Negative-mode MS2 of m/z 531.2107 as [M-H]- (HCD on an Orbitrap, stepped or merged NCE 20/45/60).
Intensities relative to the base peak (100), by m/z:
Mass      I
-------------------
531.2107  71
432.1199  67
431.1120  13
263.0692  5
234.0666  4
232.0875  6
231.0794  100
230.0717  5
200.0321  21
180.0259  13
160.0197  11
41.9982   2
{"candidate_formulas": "C15H36ClF3N8O5S (+1.8 ppm), C25H40O8S2 (+2.8 ppm), C28H37ClN2O4S (+3.2 ppm), C29H27F3N6O (-3.5 ppm); 209 CHNOPSFCl formulas within 5 ppm", "formula": "C29H27F3N6O", "fragments": "431.1120 C24H14F3N4O-; 263.0692 C15H10F3O-; 232.0875 C15H10N3-; 230.0717 C15H8N3-", "groups": "amide; tertiary amine; benzene ring; piperazine; imidazole; trifluoromethyl; alkyne", "name": "Ponatinib", "smiles": "Cc1ccc(C(=O)Nc2ccc(CN3CCN(C)CC3)c(C(F)(F)F)c2)cc1C#Cc1cnc2cccnn12"}
